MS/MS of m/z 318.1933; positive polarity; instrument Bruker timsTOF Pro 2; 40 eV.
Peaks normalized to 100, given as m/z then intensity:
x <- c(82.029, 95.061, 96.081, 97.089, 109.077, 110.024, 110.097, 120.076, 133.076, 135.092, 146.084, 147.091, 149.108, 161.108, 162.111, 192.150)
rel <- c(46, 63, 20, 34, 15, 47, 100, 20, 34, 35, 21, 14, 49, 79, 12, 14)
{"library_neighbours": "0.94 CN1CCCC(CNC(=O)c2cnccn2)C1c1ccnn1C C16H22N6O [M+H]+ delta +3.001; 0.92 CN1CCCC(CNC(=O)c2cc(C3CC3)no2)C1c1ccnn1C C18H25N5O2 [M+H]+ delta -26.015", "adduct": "[M+K]+", "candidate_formulas": "C9H26FN9 (+2.2 ppm), C16H29N3O (-3.3 ppm), C13H30FN3O2 (-7.4 ppm)", "formula": "C16H29N3O", "fragments": "161.108 C10H13N2+, 110.097 C7H12N+, 95.061 C5H7N2+", "smiles": "CNC(=O)CN1CCC(NC2CCC3CCC2C3)CC1", "name": "2-[4-({bicyclo[3.2.1]octan-2-yl}amino)piperidin-1-yl]-N-methylacetamide"}
